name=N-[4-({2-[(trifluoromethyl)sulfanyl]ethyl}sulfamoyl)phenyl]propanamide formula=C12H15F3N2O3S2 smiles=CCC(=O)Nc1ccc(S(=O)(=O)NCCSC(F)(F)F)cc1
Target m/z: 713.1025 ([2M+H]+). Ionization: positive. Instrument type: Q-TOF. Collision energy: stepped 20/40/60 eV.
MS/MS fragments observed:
ions <- data.frame(masses = c(357.055, 106.011, 212.034, 128.998, 148.079),
  heights = c(100, 22, 9, 8, 7))
